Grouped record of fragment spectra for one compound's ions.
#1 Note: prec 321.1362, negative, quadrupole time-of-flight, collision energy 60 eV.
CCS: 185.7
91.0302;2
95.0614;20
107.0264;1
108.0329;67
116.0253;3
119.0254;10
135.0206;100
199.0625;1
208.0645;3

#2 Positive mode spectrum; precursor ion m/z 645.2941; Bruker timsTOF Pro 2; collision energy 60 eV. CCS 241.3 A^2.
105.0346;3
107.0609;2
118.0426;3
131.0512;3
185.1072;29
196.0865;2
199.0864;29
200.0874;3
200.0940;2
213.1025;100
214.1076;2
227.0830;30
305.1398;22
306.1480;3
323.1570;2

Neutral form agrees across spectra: 322.1435 from 321.1362 as [M-H]-; 322.1434 from 645.2941 as [2M+H]+.
FORMULA: C18H18N4O2
FRAGMENTS: from the [2M+H]+ precursor, 305.1398 C18H17N4O+; 227.0830 C13H11N2O2+; 213.1025 C13H13N2O+; 199.0864 C12H11N2O+; 185.1072 C12H13N2+
SMILES: Cc1cc(C)n(Cc2ccc(C(=O)Nc3cnccc3O)cc2)n1
